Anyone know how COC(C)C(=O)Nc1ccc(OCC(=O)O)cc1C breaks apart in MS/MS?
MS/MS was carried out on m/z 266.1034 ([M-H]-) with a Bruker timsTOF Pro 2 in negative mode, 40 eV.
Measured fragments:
high: [208.0982, 133.0661, 121.0536]
mid: [193.0745, 176.0719, 161.0485, 148.0401, 134.0247, 107.0499]
low: [175.0638, 146.0246, 132.0453, 120.0457, 92.0507]
CCS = 173.3
